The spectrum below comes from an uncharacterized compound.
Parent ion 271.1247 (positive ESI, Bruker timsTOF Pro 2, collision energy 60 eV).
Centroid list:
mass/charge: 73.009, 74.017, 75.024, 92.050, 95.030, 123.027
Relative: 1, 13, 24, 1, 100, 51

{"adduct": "[M+H]+", "neutral_mass": "270.1168", "precursor_ion": "C16H16FN2O+", "fragments": "95.030 C6H4F+", "formula": "C16H15FN2O", "rdbe": "10", "groups": "amide, benzene ring, pyridine, aryl fluoride", "smiles": "O=C(c1ccccc1F)N(Cc1ccccn1)C1CC1", "name": "N-cyclopropyl-2-fluoro-N-[(pyridin-2-yl)methyl]benzamide"}
